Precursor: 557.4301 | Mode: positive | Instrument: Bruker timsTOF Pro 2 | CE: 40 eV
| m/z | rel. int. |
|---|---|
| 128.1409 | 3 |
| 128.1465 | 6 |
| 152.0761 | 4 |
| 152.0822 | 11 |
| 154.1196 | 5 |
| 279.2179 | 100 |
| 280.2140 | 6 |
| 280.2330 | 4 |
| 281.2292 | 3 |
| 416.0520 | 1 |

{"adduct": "[2M+H]+", "neutral_mass": "278.2107", "precursor_ion": "C30H53N8O2+", "fragments": "279.2179 C15H27N4O+, 152.0822 C7H10N3O+", "formula": "C15H26N4O", "rdbe": "5", "groups": "urea, piperidine, pyrazole", "smiles": "CCCn1cc(NC(=O)N2CCCCC2C(C)C)cn1", "name": "2-(propan-2-yl)-N-(1-propyl-1H-pyrazol-4-yl)piperidine-1-carboxamide"}
